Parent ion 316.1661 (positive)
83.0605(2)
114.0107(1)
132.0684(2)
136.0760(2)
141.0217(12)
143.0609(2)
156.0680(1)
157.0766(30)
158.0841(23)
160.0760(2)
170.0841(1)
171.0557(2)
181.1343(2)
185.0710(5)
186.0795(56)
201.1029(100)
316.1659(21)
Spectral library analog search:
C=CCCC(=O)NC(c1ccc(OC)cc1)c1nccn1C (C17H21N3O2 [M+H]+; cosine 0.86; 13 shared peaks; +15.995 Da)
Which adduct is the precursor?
[M+H]+
Neutral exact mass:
315.1583
What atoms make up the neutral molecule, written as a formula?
C17H21N3O3
Which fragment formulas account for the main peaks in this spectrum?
201.1029 C12H13N2O+; 186.0795 C11H10N2O+; 185.0710 C11H9N2O+; 158.0841 C10H10N2+; 157.0766 C10H9N2+
Structure, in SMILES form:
COc1cccc(C(NC(=O)C2CCCO2)c2nccn2C)c1
Proposed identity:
N-[(3-methoxyphenyl)(1-methyl-1H-imidazol-2-yl)methyl]oxolane-2-carboxamide
MS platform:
Bruker timsTOF Pro 2
Collision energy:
stepped 20/40/60 eV
CCS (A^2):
174.4
